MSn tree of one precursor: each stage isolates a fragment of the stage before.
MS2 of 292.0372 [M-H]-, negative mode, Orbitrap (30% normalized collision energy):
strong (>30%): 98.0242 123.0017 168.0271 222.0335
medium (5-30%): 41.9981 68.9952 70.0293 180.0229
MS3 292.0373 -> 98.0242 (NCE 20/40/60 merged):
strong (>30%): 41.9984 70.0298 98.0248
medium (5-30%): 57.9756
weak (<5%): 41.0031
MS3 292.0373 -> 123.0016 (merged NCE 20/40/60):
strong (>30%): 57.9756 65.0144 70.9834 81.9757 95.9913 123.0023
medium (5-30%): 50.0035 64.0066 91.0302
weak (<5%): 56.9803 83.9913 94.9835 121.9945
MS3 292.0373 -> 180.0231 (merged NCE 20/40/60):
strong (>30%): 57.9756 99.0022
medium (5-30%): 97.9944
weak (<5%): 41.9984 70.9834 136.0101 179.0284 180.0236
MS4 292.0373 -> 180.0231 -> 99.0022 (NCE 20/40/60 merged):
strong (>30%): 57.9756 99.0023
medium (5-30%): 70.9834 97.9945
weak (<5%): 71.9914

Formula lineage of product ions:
C10H9F3N3O2S- -(C6H5F3N2S)-> C4H4NO2-
C10H9F3N3O2S- -(C3H3F3O)-> C7H6N3OS-
FORMULA	C10H10F3N3O2S
SMILES	CC(O)(CNC(=O)c1csc2cncn12)C(F)(F)F
